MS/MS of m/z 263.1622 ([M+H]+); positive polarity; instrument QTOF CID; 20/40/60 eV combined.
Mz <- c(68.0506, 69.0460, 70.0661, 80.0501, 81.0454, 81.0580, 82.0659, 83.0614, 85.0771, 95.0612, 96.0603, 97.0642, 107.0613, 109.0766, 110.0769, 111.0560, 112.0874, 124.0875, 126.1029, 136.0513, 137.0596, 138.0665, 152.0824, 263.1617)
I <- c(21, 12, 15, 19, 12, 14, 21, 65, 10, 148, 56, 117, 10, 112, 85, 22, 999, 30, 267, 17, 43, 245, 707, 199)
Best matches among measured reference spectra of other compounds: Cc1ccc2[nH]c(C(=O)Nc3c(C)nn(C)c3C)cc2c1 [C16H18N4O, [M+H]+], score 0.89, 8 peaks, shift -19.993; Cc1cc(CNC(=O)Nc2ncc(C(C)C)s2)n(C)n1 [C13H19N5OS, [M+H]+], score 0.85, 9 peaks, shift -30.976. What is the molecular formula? C12H18N6O. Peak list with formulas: 152.0824 C7H10N3O+, 126.1029 C6H12N3+, 112.0874 C5H10N3+. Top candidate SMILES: Cc1nn(C)c(C)c1NC(=O)Nc1cc(C)n(C)n1.
